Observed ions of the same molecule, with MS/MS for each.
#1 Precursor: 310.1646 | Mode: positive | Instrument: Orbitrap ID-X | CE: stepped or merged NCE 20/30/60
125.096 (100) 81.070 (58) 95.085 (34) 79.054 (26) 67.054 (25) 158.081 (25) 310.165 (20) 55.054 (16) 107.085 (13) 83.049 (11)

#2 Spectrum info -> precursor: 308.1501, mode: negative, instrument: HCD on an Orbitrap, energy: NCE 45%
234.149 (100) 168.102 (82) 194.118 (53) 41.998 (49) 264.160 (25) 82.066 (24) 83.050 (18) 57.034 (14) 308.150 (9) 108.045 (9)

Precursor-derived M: 309.1573 from 310.1646 as [M+H]+; 309.1574 from 308.1501 as [M-H]-.
FORMULA: C16H23NO5
FRAGMENTS: from the [M+H]+ precursor, 125.096 C8H13O+, 95.085 C7H11+, 81.070 C6H9+, 79.054 C6H7+, 67.054 C5H7+
SMILES: O=C(O)C12COCC1CN(C(=O)C1(C3CC3)CCOCC1)C2
